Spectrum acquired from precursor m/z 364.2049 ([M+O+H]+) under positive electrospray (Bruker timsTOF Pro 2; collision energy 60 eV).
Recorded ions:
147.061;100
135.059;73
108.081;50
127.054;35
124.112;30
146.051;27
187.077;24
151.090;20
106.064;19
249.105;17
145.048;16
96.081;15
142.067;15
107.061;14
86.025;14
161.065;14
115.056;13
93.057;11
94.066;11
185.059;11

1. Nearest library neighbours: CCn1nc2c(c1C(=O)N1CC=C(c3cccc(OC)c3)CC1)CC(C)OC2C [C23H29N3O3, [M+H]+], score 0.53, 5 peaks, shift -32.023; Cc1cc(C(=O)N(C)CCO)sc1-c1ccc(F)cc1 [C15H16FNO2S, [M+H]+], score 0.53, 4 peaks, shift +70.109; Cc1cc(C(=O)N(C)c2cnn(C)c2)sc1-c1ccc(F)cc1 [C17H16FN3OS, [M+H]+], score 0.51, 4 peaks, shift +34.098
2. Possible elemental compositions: C11H25N9O4 (-0.7 ppm), C21H30ClNO (+3.2 ppm), C19H26FN3O2 (+5.2 ppm), C9H24F3N9O2 (+6.3 ppm), C16H30ClF4N (+7.0 ppm); 29 CHNOPSFCl formulas within 10 ppm
3. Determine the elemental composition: C19H26FN3O2
4. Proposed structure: C1(NC(=O)N2CC(O)CC2c2cccc(F)c2)CC(C)N(C2CC2)C1
